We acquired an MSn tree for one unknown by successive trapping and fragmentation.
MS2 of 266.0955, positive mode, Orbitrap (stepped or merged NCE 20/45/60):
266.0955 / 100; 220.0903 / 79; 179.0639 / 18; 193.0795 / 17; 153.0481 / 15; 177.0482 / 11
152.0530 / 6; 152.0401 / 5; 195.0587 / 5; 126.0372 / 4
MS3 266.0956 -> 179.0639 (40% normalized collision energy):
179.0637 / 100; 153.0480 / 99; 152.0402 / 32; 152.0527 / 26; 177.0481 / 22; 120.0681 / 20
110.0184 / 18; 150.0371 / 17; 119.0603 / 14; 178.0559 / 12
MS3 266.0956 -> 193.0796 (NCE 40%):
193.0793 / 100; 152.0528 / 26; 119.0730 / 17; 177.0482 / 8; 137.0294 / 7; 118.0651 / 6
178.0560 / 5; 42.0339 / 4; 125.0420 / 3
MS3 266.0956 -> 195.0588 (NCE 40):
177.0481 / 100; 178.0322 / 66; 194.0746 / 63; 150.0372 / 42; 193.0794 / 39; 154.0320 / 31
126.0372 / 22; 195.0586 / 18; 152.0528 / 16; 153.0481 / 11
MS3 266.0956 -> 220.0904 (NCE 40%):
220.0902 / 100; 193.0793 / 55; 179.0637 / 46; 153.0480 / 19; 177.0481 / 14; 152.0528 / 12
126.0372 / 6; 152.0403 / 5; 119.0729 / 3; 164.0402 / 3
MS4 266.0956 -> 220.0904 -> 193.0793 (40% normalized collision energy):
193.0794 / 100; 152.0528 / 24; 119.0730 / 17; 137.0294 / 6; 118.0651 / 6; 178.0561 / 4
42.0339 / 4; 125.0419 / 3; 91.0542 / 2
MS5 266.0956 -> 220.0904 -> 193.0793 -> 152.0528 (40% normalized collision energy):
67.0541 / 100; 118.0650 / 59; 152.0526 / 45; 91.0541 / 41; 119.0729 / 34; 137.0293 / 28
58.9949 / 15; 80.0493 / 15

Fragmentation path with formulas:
C12H16N3O2S+ -(C3H5NO2)-> C9H11N2S+
C12H16N3O2S+ -(CH2O2)-> C11H14N3S+ -(CHN)-> C10H13N2S+ -(C2H3N)-> C8H10NS+
Precursor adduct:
[M+H]+
Which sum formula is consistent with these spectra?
C12H15N3O2S
Give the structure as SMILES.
Cc1nc(NC(C)C(=O)O)c2c(C)c(C)sc2n1
